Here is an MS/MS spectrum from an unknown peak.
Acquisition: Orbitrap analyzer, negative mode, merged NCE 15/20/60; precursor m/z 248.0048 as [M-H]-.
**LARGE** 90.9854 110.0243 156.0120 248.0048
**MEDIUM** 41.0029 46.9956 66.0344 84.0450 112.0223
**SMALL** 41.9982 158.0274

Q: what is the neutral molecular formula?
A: C8H11NO4S2
Q: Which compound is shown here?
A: Erdosteine
Q: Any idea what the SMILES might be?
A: O=C(O)CSCC(=O)NC1CCSC1=O
